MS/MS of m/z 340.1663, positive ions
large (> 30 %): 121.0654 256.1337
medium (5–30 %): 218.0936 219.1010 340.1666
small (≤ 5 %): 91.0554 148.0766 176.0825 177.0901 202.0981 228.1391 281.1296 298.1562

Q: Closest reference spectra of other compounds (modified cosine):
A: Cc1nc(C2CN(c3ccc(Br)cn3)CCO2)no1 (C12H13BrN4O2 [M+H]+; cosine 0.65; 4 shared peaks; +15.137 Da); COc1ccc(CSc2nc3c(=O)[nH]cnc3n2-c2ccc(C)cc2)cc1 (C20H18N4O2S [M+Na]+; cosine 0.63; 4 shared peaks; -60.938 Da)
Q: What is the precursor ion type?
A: [M+H]+
Q: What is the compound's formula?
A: C19H21N3O3
Q: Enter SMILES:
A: c1(C)nc(CNc2cccc(OCc3cccc(OC)c3)c2C)no1
Q: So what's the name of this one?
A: 3-[(3-methoxyphenyl)methoxy]-2-methyl-N-[(5-methyl-1,2,4-oxadiazol-3-yl)methyl]aniline
Q: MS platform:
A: Bruker timsTOF Pro 2
Q: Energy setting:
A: 20 eV
Q: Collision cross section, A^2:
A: 189.5
